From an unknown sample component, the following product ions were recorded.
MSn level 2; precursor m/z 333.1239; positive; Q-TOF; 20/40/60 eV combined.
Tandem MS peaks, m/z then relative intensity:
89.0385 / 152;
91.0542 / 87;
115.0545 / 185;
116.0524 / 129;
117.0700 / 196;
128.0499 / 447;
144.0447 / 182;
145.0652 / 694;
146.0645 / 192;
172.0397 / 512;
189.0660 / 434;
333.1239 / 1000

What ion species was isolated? [M+H]+
What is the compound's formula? C20H16N2O3
Assigned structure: c1ccc2c(=O)[nH]cc(C(=O)NC(C)c3cc4ccccc4o3)c2c1
